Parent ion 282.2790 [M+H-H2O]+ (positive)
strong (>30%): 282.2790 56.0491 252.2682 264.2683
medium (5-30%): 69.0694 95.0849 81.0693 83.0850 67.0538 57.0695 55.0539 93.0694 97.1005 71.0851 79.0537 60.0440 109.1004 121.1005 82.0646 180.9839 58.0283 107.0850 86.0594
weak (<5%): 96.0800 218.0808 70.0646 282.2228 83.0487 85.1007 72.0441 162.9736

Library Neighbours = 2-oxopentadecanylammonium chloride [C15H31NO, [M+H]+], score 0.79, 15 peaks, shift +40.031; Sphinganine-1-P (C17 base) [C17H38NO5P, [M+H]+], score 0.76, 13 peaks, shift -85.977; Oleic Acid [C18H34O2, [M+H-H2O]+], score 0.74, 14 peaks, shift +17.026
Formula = C18H37NO2
Fragments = 264.2683 C18H34N+, 252.2682 C17H34N+, 56.0491 C3H6N+
Diagnostic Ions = 264.2683 = d18:1 sphingoid base, 57.0695 = butyl cation
Class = Organonitrogen compounds / Amines
Np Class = Fatty acids; Sphingolipids
Smiles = C(N)(CO)C(O)C=CCCCCCCCCCCCCC
Name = sphingosine
Reported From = Homo sapiens
Instrument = Orbitrap ID-X
Collision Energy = NCE 30%
